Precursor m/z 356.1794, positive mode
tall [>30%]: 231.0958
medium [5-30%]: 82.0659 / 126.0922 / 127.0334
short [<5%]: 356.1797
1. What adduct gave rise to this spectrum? [M+H]+
2. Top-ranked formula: C20H25N3OS
3. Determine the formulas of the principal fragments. 231.0958 C13H15N2S+, 127.0334 C5H7N2S+, 126.0922 C7H12NO+, 82.0659 C5H8N+
4. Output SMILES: O=C(CCC1CCNC1)Nc1nc2c(s1)CC(c1ccccc1)CC2
5. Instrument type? Bruker timsTOF Pro 2
6. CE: stepped 20/40/60 eV
7. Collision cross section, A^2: 195.8
